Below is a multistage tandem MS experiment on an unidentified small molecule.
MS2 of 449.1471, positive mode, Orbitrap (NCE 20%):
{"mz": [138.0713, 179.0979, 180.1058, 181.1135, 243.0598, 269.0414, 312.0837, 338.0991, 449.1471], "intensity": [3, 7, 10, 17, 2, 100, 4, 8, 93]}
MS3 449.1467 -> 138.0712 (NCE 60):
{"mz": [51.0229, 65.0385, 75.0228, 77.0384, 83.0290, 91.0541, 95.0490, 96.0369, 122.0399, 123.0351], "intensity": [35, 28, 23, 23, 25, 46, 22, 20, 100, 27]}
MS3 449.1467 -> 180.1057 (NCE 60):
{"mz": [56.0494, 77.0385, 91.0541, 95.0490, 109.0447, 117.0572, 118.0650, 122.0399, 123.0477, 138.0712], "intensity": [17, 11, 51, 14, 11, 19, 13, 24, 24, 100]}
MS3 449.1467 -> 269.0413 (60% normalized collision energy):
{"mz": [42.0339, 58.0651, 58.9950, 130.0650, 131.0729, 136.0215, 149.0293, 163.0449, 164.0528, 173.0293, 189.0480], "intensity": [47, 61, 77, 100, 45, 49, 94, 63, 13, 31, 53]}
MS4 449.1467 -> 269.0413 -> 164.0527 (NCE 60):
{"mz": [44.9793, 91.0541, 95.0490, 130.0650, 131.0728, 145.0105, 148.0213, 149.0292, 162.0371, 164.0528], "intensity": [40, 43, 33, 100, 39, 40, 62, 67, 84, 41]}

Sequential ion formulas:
C21H26FN4O2S2+ -(C13H17N3O2S2)-> C8H9FN+
C21H26FN4O2S2+ -(C10H13FN2)-> C11H13N2O2S2+
Question: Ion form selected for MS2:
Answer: [M+H]+
Question: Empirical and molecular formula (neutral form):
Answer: C21H25FN4O2S2
Question: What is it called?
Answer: 1-{[4-(3,4-DIMETHYL-1H-PYRAZOL-5-YL)-2,5-DIMETHYLTHIOPHEN-3-YL]SULFONYL}-4-(2-FLUOROPHENYL)PIPERAZINE
Question: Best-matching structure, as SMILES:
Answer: Cc1[nH]nc(-c2c(C)sc(C)c2S(=O)(=O)N2CCN(c3ccccc3F)CC2)c1C
